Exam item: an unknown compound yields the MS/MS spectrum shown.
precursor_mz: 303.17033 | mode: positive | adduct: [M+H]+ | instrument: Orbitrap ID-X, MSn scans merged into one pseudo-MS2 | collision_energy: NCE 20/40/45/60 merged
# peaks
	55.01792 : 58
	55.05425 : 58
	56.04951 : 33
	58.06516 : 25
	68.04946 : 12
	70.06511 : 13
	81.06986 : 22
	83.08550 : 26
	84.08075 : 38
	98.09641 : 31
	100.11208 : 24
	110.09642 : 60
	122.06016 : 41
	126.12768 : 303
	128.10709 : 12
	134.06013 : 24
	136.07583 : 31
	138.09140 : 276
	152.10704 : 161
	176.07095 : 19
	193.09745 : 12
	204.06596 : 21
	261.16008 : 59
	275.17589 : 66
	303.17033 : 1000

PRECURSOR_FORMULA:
C17H23N2O3+
Fragment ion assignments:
275.17589 C16H23N2O2+, 261.16008 C15H21N2O2+, 152.10704 C9H14NO+, 138.09140 C8H12NO+, 126.12768 C8H16N+, 110.09642 C7H12N+, 55.05425 C4H7+, 55.01792 C3H3O+
What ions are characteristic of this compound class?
84.08075 = tetrahydropyridinium (piperidine type)
Formula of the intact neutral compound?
C17H22N2O3
Candidate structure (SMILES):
c1(N2C(=O)CC(N3CCC(C)CC3)C2=O)ccc(OC)cc1
